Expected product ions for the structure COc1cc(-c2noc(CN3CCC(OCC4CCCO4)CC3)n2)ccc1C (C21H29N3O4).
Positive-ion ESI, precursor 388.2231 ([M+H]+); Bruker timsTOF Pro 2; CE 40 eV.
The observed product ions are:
{198.150, 1000}; {175.088, 349}; {155.107, 89}; {114.092, 105}; {98.097, 285};
{96.081, 162}; {85.065, 440}
Ion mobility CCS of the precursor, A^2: 207.7
